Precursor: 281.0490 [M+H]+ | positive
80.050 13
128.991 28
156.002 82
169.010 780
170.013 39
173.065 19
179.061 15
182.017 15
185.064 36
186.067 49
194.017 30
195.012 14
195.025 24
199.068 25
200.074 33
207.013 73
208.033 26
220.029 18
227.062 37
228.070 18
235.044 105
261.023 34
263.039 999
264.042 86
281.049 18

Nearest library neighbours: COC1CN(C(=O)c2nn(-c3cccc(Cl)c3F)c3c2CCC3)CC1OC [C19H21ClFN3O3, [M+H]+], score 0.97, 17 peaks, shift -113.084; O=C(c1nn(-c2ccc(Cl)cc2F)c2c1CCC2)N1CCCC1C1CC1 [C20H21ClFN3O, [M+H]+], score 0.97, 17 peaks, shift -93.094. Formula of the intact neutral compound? C13H10ClFN2O2. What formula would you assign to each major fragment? 263.039 C13H9ClFN2O+; 235.044 C12H9ClFN2+; 207.013 C10H5ClFN2+. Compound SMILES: O=C(O)c1nn(-c2cc(Cl)ccc2F)c2c1CCC2. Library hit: 1-(5-chloro-2-fluorophenyl)-1H,4H,5H,6H-cyclopenta[c]pyrazole-3-carboxylic acid. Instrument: Bruker timsTOF Pro 2. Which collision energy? 40 eV. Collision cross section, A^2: 159.8.
